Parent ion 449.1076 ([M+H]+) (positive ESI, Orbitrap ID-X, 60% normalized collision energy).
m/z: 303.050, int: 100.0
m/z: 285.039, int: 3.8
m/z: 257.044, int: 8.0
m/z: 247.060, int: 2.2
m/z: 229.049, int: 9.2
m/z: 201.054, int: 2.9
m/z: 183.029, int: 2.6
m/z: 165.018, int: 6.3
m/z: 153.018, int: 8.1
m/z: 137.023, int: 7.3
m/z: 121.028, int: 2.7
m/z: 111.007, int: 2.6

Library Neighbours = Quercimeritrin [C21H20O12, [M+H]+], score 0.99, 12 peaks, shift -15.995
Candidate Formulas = C21H20O11 (-0.5 ppm), C21H24Cl2F2O4 (-3.7 ppm), C14H25O14P (+4.8 ppm); 167 CHNOPSFCl formulas within 5 ppm
Formula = C21H20O11
Fragments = 303.050 C15H11O7+; 285.039 C15H9O6+; 257.044 C14H9O5+; 165.018 C8H5O4+; 153.018 C7H5O4+
Diagnostic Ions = 153.018 = flavonoid A-ring RDA ion (1,3A+)
Class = Phenylpropanoids and polyketides / Flavonoids
Np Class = Shikimates and Phenylpropanoids; Flavonoids; Flavonols
Name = Vincetoxicoside B
Smiles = CC1OC(Oc2cc(O)c3c(=O)c(O)c(-c4ccc(O)c(O)c4)oc3c2)C(O)C(O)C1O
Reported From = Hypericum japonicum, Arabidopsis thaliana
